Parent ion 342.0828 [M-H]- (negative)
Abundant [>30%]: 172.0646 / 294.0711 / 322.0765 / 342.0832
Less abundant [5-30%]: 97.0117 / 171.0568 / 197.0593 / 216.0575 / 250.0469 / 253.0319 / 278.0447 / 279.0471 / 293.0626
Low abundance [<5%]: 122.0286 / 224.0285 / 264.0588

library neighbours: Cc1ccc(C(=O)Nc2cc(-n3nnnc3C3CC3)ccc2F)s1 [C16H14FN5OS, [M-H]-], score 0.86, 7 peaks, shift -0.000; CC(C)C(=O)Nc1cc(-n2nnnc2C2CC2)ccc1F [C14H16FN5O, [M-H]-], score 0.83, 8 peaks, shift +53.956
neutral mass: 343.0903
formula: C16H14FN5OS
fragments: 322.0765 C16H12N5OS-, 97.0117 C5H5S-
rdbe: 12
smiles: Cc1ccsc1C(=O)Nc1cc(-n2nnnc2C2CC2)ccc1F
name: N-[5-(5-cyclopropyl-1H-1,2,3,4-tetrazol-1-yl)-2-fluorophenyl]-3-methylthiophene-2-carboxamide
instrument: Bruker timsTOF Pro 2
collision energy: 20/40/60 eV combined
ccs: 178.3
